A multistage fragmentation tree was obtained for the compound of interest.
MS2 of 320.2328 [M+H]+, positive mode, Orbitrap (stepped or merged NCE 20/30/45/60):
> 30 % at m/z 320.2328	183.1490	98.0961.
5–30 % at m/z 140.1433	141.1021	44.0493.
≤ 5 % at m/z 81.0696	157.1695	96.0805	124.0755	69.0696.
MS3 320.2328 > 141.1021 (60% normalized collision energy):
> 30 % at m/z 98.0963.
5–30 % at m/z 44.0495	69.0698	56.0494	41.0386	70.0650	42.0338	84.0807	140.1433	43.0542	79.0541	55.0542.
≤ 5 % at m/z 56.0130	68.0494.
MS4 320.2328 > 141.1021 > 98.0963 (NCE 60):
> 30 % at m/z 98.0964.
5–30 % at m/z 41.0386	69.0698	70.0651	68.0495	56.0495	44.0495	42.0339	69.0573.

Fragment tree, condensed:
C18H30N3O2+ -(C11H17NO)-> C7H13N2O+ -(CHNO)-> C6H12N+
Molecular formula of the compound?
C18H29N3O2
Q: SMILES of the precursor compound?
CC(C)N1CCC(CNC(=O)NCCOc2ccccc2)CC1
